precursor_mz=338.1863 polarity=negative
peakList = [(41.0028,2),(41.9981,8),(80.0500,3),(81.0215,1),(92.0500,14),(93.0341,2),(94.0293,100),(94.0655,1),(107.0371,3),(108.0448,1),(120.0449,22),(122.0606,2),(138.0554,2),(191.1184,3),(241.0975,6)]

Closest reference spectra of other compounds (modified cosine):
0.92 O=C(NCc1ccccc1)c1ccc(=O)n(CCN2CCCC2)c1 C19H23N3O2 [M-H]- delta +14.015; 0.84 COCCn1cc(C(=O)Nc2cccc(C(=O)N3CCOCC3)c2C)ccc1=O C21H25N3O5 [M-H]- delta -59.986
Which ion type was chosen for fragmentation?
[M-H]-
Which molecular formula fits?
C20H25N3O2
Key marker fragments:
41.9981 = cyanate
Putative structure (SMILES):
c1(=O)ccc(C(=O)Nc2ccc(CC)cc2)cn1CCN1CCCC1
Identity:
N-(4-ETHYLPHENYL)-6-OXO-1-[2-(PYRROLIDIN-1-YL)ETHYL]-1,6-DIHYDROPYRIDINE-3-CARBOXAMIDE
Instrument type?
Orbitrap ID-X
Energy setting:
NCE 60
